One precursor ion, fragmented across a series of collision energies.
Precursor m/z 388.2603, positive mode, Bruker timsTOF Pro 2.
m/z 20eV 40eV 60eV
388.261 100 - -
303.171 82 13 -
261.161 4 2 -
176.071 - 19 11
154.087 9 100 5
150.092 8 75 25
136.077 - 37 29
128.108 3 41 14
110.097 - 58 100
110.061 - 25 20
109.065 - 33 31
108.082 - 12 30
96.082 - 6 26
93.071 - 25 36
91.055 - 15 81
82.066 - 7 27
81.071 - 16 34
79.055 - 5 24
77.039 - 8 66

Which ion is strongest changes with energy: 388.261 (C22H34N3O3+) at the low end, 110.097 (C7H12N+) at the high end.
{"adduct": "[M+H]+", "fragments": "303.171 C17H23N2O3+; 176.071 C10H10NO2+; 154.087 C8H12NO2+; 150.092 C9H12NO+; 136.077 C8H10NO+; 128.108 C7H14NO+; 110.097 C7H12N+; 110.061 C6H8NO+", "formula": "C22H33N3O3", "smiles": "COc1ccccc1C(CNC(=O)N1CCC(O)CC12CC2)N1CCCCC1"}
